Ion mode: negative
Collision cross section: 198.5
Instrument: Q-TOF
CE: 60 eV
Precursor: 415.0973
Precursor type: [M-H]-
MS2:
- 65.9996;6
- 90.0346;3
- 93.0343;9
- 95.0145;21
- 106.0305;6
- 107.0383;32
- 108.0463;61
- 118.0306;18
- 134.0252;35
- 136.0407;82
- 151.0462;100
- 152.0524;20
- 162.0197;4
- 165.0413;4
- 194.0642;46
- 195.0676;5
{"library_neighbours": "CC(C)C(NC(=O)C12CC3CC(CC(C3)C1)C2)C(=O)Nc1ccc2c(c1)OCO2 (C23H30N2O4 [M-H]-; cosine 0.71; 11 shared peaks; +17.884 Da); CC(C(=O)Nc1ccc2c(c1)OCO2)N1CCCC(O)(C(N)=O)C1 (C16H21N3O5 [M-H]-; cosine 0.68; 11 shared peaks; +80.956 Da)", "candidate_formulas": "C20H20N2O6S (+0.9 ppm), C19H25ClO6S (-3.5 ppm), C13H17FN8O5S (+4.6 ppm); 238 CHNOPSFCl formulas within 10 ppm", "formula": "C20H20N2O6S", "precursor_ion": "C20H19N2O6S-", "rdbe": "12", "smiles": "CC(=O)Nc1sc2c(c1C(=O)OCC(=O)Nc1ccc3c(c1)OCO3)CCCC2", "name": "[(1,3-dioxaindan-5-yl)carbamoyl]methyl 2-acetamido-4,5,6,7-tetrahydro-1-benzothiophene-3-carboxylate"}
